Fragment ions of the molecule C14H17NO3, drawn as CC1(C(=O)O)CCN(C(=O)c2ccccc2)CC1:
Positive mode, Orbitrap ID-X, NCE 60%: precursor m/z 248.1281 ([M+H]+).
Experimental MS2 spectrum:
big peaks (over 30%): 95.0489 105.0336
mid-size peaks (5 to 30%): 77.0383
small peaks (up to 5%): 53.0384
